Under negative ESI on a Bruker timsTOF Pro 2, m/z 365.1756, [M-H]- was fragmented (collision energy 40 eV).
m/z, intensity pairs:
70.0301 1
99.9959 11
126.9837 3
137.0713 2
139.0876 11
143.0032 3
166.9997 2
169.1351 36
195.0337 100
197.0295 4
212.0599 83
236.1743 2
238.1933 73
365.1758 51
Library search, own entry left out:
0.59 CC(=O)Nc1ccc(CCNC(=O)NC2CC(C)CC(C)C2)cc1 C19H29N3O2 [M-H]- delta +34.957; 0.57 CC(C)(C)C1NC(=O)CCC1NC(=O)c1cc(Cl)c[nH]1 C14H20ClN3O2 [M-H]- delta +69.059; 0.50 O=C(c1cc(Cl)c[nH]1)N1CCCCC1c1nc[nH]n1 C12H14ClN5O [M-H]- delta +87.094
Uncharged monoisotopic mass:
366.1823
Which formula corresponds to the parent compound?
C18H27ClN4O2
Label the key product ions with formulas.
238.1933 C13H24N3O-, 212.0599 C9H11ClN3O-, 195.0337 C9H8ClN2O-, 169.1351 C9H17N2O-, 99.9959 C4H3ClN-
Substructures:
amide; tertiary amine; pyrrolidine; aryl chloride
Write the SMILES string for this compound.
CC(C(=O)NC1CCN(C(=O)c2cc(Cl)c[nH]2)C1)N1CCCCCC1
Which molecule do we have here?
2-(azepan-1-yl)-N-[(3R)-1-(4-chloro-1H-pyrrole-2-carbonyl)pyrrolidin-3-yl]propanamide
